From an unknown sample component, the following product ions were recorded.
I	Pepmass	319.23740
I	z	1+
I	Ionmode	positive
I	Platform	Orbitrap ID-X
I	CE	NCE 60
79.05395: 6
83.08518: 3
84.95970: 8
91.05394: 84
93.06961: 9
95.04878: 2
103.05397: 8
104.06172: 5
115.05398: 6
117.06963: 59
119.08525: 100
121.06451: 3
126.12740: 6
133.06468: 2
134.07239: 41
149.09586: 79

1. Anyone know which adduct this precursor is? [M+H]+
2. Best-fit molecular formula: C19H30N2O2
3. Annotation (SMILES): COc1ccc(C)cc1C(C)NC(=O)C(N)CC1CCCCC1
